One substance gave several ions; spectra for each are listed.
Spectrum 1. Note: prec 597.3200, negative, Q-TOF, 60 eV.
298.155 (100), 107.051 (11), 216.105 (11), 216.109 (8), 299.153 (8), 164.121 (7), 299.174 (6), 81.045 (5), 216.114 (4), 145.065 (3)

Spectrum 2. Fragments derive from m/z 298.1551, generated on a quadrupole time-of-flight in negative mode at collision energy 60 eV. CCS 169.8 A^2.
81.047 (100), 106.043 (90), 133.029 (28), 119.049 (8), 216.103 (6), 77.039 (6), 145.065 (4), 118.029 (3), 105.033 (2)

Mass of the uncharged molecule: 299.1636 from 597.3200 as [2M-H]-; 299.1624 from 298.1551 as [M-H]-.
Formula	C17H21N3O2
Fragments	from the [2M-H]- precursor, 298.155 C17H20N3O2-; 216.105 C13H14NO2-; 164.121 C9H14N3-; 107.051 C7H7O-; 81.045 C4H5N2-
Name	2-(3-hydroxyphenyl)-1-[3-(4-methyl-1H-pyrazol-1-yl)piperidin-1-yl]ethan-1-one
Smiles	Cc1cnn(C2CCCN(C(=O)Cc3cccc(O)c3)C2)c1
